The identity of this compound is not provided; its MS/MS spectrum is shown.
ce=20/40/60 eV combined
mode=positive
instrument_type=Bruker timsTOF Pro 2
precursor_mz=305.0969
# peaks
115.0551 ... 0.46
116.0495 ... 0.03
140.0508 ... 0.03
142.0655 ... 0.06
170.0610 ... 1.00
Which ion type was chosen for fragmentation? [M+H]+
Neutral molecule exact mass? 304.0882
Identify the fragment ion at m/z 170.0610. C11H8NO+
Candidate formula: C15H16N2O3S
Groups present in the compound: amide; sulfone; benzene ring
Compound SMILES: O=C(NC1CCS(=O)(=O)C1)c1c[nH]cc1-c1ccccc1
Give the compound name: N-(1,1-dioxo-1lambda6-thiolan-3-yl)-4-phenyl-1H-pyrrole-3-carboxamide
